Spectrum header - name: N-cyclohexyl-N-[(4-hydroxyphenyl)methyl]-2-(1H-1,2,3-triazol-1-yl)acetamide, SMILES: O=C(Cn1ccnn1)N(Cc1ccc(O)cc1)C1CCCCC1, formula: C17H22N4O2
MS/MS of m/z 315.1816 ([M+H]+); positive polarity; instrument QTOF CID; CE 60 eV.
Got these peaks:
77.0394 23 C6H5+
79.0548 5 C6H7+
81.0706 4 C6H9+
83.0862 4 C6H11+
98.0970 9 C6H12N+
107.0497 100 C7H7O+
CCS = 183.1
